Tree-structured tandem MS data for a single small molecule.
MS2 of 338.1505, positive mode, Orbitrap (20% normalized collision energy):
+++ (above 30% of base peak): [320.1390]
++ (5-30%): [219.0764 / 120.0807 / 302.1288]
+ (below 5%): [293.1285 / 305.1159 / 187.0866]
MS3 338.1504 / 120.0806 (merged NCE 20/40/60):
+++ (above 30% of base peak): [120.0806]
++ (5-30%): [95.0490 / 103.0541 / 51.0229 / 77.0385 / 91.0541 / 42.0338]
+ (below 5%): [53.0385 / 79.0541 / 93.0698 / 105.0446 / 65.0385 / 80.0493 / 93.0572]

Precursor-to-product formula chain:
C19H20N3O3+, minus C11H10N2O3 gives C8H10N+
Adduct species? [M+H]+. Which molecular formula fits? C19H19N3O3. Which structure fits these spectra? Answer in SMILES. C(O)c1ccc(C)c(NC(=O)c2cc(-c3cccc(OC)c3)n[nH]2)c1.
